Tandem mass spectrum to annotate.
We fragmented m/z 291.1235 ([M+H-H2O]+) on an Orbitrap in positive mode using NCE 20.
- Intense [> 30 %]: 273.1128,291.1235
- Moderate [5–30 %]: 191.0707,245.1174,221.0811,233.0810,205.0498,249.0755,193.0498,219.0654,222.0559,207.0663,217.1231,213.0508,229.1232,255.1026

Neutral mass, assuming [M+H-H2O]+: 291.1235 + 17.0033 = 308.1268 Da.
5 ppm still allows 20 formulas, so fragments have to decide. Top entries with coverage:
C9H20N6O4S +0.4 ppm, 89%
C16H20O6 +2.6 ppm, 91%
C14H22F2O3S +3.3 ppm, 87%
Fragment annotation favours C16H20O6, with a +2.6 ppm error and RDBE of 7.
Fragment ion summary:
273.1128 C16H17O4+, loss of water (H2O)
249.0755 C13H13O5+, loss of C3H6
245.1174 C15H17O3+, loss of CH2O2
233.0810 C13H13O4+, loss of C3H6O
221.0811 C12H13O4+, loss of C4H6O
219.0654 C12H11O4+, loss of C4H8O
205.0498 C11H9O4+, loss of C5H10O
193.0498 C10H9O4+, loss of C6H10O
191.0707 C11H11O3+, loss of C5H8O2
Fragment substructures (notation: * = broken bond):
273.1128 *C(C)CC(*)Cc1cc2cc(OC)cc(OC)c2c(=O)o1
249.0755 *C(O)Cc1cc2cc(OC)cc(OC)c2c(=O)o1
221.0811 *Cc1cc2cc(OC)cc(OC)c2c(=O)o1
219.0654 *Cc1cc2cc(OC)cc(OC)c2c(=O)o1
Formula C16H20O6 - structure O(C)c1cc(OC)c2c(=O)oc(CC(O)CC(C)O)cc2c1.
Which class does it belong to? Phenylpropanoids and polyketides > Isocoumarins and derivatives
